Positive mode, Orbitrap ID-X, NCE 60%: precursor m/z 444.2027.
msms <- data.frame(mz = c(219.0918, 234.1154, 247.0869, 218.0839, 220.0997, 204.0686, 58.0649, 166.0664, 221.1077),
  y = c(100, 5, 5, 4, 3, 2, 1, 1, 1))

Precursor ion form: [M+H]+
Which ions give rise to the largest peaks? 247.0869 C16H11N2O+, 234.1154 C16H14N2+, 219.0918 C15H11N2+, 218.0839 C15H10N2+
How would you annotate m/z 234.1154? C16H14N2+
Molecular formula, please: C25H25N5O3
Translate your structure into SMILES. Cc1ccc2nc(-c3cccnc3)cc(C(=O)N3CCCC3CC3(C)NC(=O)NC3=O)c2c1
